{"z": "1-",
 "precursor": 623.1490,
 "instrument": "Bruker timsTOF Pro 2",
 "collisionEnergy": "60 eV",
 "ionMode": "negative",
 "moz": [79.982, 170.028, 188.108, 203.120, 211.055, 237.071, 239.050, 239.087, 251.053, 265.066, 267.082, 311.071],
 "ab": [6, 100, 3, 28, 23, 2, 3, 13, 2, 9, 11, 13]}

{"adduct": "[2M-H]-", "formula": "C13H16N2O5S", "fragments": "170.028 C7H8NO2S-, 79.982 H2NO2S-", "smiles": "Cc1cc(C(=O)N2CCCC2C(=O)O)ccc1S(N)(=O)=O"}
